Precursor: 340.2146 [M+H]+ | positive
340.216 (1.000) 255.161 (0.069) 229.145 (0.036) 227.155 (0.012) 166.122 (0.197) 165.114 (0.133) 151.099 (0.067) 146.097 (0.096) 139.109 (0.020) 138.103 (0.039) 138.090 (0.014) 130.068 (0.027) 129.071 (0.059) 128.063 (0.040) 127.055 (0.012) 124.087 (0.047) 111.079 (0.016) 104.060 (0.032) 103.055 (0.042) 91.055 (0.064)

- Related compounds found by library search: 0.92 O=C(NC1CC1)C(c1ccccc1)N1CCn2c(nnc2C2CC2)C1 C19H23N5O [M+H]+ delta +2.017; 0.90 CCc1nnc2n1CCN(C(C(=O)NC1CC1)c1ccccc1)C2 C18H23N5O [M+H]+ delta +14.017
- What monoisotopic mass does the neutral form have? 339.2059
- Formula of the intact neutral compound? C19H25N5O
- Fragment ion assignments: 255.161 C15H19N4+; 165.114 C8H13N4+; 151.099 C7H11N4+; 146.097 C10H12N+; 91.055 C7H7+
- List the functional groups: amide; tertiary amine; benzene ring
- Report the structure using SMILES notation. O=C(NC1CC1)C(c1ccccc1)N1CCn2c(nnc2C(C)C)C1
- MS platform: Bruker timsTOF Pro 2
- Which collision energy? stepped 20/40/60 eV
